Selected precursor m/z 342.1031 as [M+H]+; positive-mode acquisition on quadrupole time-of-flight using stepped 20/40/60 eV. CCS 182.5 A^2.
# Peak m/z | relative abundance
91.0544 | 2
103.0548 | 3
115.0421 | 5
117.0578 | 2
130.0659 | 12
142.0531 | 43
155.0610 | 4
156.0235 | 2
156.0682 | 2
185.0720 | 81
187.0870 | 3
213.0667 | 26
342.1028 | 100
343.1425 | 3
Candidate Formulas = C21H12FN3O (-1.8 ppm), C10H17F2N5O4S (-3.2 ppm), C16H15N5O2S (+3.5 ppm); 80 CHNOPSFCl formulas within 10 ppm
Formula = C16H15N5O2S
Smiles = CCc1nnc(NC(=O)c2nn(-c3cccc(C)c3)ccc2=O)s1
